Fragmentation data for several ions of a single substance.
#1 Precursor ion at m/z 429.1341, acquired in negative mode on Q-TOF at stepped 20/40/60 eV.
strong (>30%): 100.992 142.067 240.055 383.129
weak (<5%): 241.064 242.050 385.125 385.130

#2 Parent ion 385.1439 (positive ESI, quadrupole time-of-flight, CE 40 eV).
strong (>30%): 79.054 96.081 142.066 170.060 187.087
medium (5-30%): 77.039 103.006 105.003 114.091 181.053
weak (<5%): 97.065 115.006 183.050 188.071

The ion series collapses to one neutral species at 384.1359 from 429.1341 as [M+HCOO]-, 384.1366 from 385.1439 as [M+H]+.
Formula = C20H21ClN4O2
Fragments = from the [M+H]+ precursor, 187.087 C11H11N2O+; 170.060 C11H8NO+; 142.066 C10H8N+; 96.081 C6H10N+; 79.054 C6H7+
Smiles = O=C(Cc1ccc2cccnc2c1)NC1CC(Cn2cc(Cl)cn2)CC1O
Name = rac-N-[(1R,2R)-4-[(4-chloro-1H-pyrazol-1-yl)methyl]-2-hydroxycyclopentyl]-2-(quinolin-7-yl)acetamide
